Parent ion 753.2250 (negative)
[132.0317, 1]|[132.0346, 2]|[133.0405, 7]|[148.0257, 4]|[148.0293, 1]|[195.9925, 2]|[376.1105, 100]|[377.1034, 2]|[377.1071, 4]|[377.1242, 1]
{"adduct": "[2M-H]-", "formula": "C16H19N5O4S", "smiles": "CCn1cc(C2OCCC2NS(=O)(=O)c2ccc3[nH]c(=O)[nH]c3c2)cn1", "instrument": "Bruker timsTOF Pro 2", "collision_energy": "60 eV", "ccs": "255.7"}
